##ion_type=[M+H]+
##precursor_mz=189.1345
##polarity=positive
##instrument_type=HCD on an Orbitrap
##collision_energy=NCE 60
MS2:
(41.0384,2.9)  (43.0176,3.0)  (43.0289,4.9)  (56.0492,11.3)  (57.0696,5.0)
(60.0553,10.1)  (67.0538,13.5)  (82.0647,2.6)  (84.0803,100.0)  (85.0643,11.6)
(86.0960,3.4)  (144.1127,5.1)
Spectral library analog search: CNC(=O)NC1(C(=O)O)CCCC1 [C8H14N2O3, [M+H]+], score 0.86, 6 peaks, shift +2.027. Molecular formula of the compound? C7H16N4O2. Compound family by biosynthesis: Amino acids and Peptides > Small peptides > Aminoacids. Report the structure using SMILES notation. NC(N)=NCCCCC(N)C(=O)O. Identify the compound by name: L-Homoarginine. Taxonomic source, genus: Lathyrus.
